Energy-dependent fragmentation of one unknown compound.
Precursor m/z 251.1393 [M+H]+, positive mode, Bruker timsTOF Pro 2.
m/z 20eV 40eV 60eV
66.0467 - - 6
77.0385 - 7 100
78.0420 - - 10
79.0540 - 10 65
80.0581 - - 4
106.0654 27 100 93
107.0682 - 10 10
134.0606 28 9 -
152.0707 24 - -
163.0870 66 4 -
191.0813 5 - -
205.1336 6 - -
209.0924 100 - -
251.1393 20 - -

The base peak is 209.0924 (C10H13N2O3+) when the collision energy is low and 77.0385 (C6H5+) when it is high.
1. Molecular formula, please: C13H18N2O3
2. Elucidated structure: CCc1ccnc(C(=O)N(CC(=O)O)C(C)C)c1
